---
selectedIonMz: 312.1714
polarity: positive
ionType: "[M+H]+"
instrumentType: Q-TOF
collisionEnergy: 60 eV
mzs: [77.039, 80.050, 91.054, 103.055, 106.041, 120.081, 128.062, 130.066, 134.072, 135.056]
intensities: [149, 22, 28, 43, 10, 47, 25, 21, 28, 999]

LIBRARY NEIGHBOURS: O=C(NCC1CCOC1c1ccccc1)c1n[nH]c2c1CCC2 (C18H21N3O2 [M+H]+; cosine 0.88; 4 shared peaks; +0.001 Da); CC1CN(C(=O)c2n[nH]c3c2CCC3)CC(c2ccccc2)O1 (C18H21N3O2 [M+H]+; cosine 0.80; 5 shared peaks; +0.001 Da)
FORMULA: C18H21N3O2
GROUPS: amide, benzene ring, morpholine, pyrazole
SMILES: CC1COC(c2ccccc2)CN1C(=O)c1n[nH]c2c1CCC2
